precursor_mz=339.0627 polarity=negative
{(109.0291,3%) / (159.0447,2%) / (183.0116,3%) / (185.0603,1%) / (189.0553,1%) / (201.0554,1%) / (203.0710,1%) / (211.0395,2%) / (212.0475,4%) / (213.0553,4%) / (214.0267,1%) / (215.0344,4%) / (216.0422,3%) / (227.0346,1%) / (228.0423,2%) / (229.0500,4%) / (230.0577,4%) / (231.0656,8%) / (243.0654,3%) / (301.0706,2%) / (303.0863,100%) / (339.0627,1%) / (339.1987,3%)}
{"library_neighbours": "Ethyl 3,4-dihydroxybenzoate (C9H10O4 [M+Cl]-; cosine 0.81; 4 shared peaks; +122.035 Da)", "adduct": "[M+Cl]-", "neutral_mass": "304.0947", "candidate_formulas": "C10H21ClO8 (+2.6 ppm), C14H18F2O3S (-3.9 ppm), C16H16O6 (-4.6 ppm), C8H17FN2O9 (+4.9 ppm); 30 CHNOPSFCl formulas within 5 ppm", "formula": "C16H16O6", "fragments": "303.0863 C16H15O6-, 231.0656 C13H11O4-, 230.0577 C13H10O4-, 229.0500 C13H9O4-, 215.0344 C12H7O4-", "class": "Organic oxygen compounds > Organooxygen compounds > Ethers", "groups": "phenol, alcohol, benzene ring", "smiles": "c12cc(O)c(O)cc1CC(O)(CO)COc1cc(O)ccc1-2", "name": "(R)-7-(Hydroxymethyl)-7,8-dihydro-6H-dibenzo[b,d]oxocine-3,7,10,11-tetraol", "reported_from": "Biancaea sappan, Biancaea decapetala", "instrument": "Orbitrap ID-X", "collision_energy": "stepped or merged NCE 15/20/60"}
